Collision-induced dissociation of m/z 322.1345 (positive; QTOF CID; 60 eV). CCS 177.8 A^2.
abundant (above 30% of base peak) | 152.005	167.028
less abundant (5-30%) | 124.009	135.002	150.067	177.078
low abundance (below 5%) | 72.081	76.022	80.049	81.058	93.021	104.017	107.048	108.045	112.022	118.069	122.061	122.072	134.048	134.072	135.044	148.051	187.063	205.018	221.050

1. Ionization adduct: [M+H]+
2. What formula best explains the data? C14H19N5O2S
3. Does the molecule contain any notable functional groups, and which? amide; methoxy; thioether; pyridine
4. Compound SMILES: CC(C)N(C)C(=O)CSc1nncn1-c1ccc(OC)nc1
